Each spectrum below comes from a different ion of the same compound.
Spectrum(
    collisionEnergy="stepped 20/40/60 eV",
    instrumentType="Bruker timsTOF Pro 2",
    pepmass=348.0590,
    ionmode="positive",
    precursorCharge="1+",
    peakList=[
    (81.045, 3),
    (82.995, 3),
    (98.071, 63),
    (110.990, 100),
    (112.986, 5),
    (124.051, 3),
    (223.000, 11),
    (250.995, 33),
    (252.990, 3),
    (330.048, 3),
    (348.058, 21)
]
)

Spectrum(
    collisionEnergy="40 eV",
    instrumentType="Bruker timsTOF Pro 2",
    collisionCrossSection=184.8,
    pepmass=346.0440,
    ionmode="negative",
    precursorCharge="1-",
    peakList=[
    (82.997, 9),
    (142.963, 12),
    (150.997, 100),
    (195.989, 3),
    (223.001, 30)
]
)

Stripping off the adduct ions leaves 347.0517 from 348.0590 as [M+H]+; 347.0513 from 346.0440 as [M-H]-.
{"formula": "C14H13N5O2S2", "fragments": "from the [M-H]- precursor, 223.001 C9H7N2OS2-; 150.997 C6H3N2OS-; 82.997 C4H3S-", "smiles": "O=C(Nc1nc(CC(=O)Nc2ccn(C)n2)cs1)c1cccs1", "name": "N-(4-{[(1-methyl-1H-pyrazol-3-yl)carbamoyl]methyl}-1,3-thiazol-2-yl)thiophene-2-carboxamide"}
